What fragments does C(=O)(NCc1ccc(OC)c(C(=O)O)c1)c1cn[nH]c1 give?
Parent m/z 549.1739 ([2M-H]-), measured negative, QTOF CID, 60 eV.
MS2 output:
{"mz_array": [230.094, 215.071, 120.045, 120.042, 118.030, 109.030, 67.031], "intensity_array": [1000, 331, 45, 48, 29, 64, 558]}
